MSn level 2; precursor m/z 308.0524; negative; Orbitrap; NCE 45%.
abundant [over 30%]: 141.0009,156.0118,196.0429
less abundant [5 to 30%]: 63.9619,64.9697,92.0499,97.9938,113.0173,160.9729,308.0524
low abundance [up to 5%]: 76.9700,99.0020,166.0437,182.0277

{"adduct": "[M-H]-", "neutral_mass": "309.0606", "formula": "C13H15N3O2S2", "fragments": "196.0429 C9H10NO2S-, 182.0277 C8H8NO2S-, 156.0118 C6H6NO2S-, 141.0009 C6H5O2S-, 113.0173 C4H5N2S-, 97.9938 C3H2N2S-, 64.9697 HO2S-, 63.9619 O2S-", "smiles": "O=S(=O)(NC1CCN(c2nccs2)C1)c1ccccc1"}
